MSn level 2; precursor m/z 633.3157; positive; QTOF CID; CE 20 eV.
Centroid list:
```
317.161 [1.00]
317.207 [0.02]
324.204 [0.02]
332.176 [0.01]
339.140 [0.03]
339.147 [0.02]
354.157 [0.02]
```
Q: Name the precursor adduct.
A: [2M+H]+
Q: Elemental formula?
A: C16H20N4O3
Q: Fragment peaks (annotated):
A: 317.161 C16H21N4O3+
